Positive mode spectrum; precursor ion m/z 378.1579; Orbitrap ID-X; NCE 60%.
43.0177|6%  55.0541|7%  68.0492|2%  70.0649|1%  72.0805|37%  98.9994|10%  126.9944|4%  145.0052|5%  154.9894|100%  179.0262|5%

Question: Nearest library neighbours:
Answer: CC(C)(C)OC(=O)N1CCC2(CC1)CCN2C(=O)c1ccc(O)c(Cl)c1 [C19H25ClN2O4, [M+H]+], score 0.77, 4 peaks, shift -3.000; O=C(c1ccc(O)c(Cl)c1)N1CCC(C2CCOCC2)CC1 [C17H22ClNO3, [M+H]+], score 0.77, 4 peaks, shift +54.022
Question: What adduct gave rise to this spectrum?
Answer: [M+H]+
Question: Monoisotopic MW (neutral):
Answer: 377.1506
Question: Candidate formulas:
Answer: C19H24ClN3O3 (0.0 ppm), C14H21F2N5O5 (-1.2 ppm), C10H28N5O6PS (+2.2 ppm), C15H22F3N5OS (+2.4 ppm); 45 CHNOPSFCl formulas within 5 ppm
Question: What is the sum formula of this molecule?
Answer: C19H24ClN3O3
Question: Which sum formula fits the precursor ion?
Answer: C19H25ClN3O3+
Question: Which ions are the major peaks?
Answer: 179.0262 C10H8ClO+, 154.9894 C7H4ClO2+, 126.9944 C6H4ClO+, 98.9994 C5H4Cl+, 72.0805 C4H10N+, 55.0541 C4H7+, 43.0177 C2H3O+
Question: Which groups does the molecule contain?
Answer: amide, benzene ring, aryl chloride
Question: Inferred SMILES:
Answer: CC(C)Oc1ccc(Cl)cc1C(=O)NC(c1nc(C2CC2)no1)C(C)C
